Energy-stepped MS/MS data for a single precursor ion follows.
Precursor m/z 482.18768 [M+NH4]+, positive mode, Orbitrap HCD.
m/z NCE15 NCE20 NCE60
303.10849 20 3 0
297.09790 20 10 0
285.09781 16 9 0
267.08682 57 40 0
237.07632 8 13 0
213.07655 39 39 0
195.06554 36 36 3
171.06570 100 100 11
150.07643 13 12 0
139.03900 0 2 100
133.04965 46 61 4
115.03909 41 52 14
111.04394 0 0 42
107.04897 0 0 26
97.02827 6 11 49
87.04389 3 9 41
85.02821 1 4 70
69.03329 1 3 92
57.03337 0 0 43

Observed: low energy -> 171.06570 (C8H11O4+) base peak; high energy -> 139.03900 (C7H7O3+) base peak.
Question: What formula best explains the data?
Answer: C19H28O13
Question: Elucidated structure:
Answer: COc1cc(OC2OC(COC3OCC(O)(CO)C3O)C(O)C(O)C2O)cc(OC)c1O
